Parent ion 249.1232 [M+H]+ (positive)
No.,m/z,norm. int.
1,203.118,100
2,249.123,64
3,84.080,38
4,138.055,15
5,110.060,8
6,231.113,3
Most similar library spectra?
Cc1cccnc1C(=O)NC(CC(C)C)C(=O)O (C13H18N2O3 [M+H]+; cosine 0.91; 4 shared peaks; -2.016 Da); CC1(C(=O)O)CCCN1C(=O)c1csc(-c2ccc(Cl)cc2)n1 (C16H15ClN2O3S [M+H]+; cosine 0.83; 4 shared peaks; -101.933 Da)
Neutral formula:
C13H16N2O3
Identify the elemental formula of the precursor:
C13H17N2O3+
Detected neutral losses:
CH2O2 (formic acid (or H2O + CO)) to 203.118
Rings/DBs:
7
2D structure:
Cc1cccc(C(=O)N2CCCCC2C(=O)O)n1
Instrument:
Orbitrap ID-X
CE:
NCE 20%
